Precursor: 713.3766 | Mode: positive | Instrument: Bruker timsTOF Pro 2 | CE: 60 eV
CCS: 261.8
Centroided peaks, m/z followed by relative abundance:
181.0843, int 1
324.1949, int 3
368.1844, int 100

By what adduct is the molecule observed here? [2M+Na]+. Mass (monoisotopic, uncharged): 345.1940. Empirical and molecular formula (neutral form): C20H27NO4. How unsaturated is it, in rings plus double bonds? 8. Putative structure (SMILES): N1(C(=O)CCC2CCC(C)O2)CCC(C(=O)O)(c2ccccc2)CC1.
